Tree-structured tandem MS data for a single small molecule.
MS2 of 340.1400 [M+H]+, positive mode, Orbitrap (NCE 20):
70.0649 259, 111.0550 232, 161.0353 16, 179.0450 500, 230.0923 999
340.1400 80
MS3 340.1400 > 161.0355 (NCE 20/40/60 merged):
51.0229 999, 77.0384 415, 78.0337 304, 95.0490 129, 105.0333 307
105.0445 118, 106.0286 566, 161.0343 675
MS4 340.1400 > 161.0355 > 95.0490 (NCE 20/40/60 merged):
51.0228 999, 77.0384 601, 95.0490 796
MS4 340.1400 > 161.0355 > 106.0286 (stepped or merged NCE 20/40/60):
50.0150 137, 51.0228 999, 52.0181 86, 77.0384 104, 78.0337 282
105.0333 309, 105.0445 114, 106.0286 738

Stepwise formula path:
C17H18N5O3+ -(C9H13N3O)-> C8H5N2O2+ -(C2HNO)-> C6H4NO+
Q: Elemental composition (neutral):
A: C17H17N5O3
Q: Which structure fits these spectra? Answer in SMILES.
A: Cc1nccc(OC2CCN(C(=O)c3cc(-c4ccco4)[nH]n3)C2)n1
